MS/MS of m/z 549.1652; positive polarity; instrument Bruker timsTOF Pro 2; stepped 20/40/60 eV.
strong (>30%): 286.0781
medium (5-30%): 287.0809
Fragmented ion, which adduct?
[2M+Na]+
Monoisotopic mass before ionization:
263.0882
Which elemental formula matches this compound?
C10H12F3N3O2
Write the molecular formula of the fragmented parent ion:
C20H24F6N6NaO4+
